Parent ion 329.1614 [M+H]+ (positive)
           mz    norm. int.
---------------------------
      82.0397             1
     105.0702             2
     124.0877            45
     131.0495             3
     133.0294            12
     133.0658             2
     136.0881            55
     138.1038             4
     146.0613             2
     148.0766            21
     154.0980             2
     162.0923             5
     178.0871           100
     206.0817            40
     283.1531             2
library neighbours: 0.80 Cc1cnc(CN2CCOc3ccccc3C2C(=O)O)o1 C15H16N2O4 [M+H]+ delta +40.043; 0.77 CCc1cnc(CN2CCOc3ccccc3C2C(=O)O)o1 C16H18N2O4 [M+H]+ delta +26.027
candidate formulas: C10H26ClN6O2P (-0.7 ppm), C11H26Cl2N6O (-1.2 ppm), C17H20N4O3 (+1.8 ppm), C12H26F2N4S2 (-7.8 ppm); 45 CHNOPSFCl formulas within 10 ppm
formula: C17H20N4O3
fragments: 206.0817 C11H12NO3+, 178.0871 C10H12NO2+, 148.0766 C9H10NO+, 136.0881 C7H10N3+, 124.0877 C6H10N3+
smiles: O=C(O)C1c2ccccc2OCCN1Cc1nnc2n1CCCC2
instrument: Bruker timsTOF Pro 2
collision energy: 40 eV
ccs: 175.7
